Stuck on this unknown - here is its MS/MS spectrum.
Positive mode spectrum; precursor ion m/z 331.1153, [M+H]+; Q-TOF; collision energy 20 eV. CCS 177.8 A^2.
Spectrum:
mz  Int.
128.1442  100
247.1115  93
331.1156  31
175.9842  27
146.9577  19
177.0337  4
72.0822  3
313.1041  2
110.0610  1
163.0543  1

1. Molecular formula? C14H22N2O3S2
2. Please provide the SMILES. CC(C)CCN(C(=O)CNS(=O)(=O)c1cccs1)C1CC1
